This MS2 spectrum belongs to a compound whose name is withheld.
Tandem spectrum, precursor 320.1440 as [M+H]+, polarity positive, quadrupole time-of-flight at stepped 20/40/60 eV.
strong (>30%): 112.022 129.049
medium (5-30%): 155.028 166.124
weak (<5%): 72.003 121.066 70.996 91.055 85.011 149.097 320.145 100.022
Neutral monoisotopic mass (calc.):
319.1354
Precursor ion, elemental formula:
C16H22N3O2S+
What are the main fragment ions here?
166.124 C10H16NO+; 155.028 C6H7N2OS+; 129.049 C5H9N2S+; 121.066 C8H9O+; 112.022 C5H6NS+
Formula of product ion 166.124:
C10H16NO+
Which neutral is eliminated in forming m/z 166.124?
C6H6N2OS
What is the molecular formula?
C16H21N3O2S
double_bond_equivalents:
8
Structural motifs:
urea, benzene ring, thiazole
Give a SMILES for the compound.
Cc1ccc(OCC(C)NC(=O)NCc2nc(C)cs2)cc1
